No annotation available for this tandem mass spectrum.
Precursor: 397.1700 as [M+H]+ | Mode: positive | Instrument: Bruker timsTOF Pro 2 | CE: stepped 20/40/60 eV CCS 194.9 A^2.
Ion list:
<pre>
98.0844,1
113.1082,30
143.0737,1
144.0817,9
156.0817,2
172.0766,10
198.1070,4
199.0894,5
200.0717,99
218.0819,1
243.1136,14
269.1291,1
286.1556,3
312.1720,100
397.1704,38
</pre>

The [M+H]+ assignment implies a neutral mass of 397.1700 - 1.0073 = 396.1627 Da.
Of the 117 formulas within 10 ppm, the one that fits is C21H24N4O2S (+1.8 ppm, RDBE 12).
With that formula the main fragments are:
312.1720 C18H22N3O2+, loss of C3H3NS
243.1136 C14H15N2O2+, loss of C7H10N2S
200.0717 C12H10NO2+, loss of C9H15N3S
198.1070 C9H16N3S+, loss of C12H9NO2
172.0766 C11H10NO+, loss of C10H15N3OS
144.0817 C10H10N+, loss of C11H15N3O2S
113.1082 C6H13N2+, loss of C15H12N2O2S
Output: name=6,8-dimethyl-3-{4-[1-(1,3-thiazol-2-yl)ethyl]piperazine-1-carbonyl}quinolin-4-ol; formula=C21H24N4O2S; smiles=Cc1cc(C)c2ncc(C(=O)N3CCN(C(C)c4nccs4)CC3)c(O)c2c1
